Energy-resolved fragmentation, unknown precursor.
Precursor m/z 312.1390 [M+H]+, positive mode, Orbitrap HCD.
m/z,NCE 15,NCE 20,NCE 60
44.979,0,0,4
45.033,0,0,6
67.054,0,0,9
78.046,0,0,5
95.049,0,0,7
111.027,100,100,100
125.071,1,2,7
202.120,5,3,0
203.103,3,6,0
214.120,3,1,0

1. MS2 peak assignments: 111.027 C6H7S+
2. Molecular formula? C14H21N3O3S
3. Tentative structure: COCC(=O)N1CCN(C(=O)NCc2ccc(C)s2)CC1
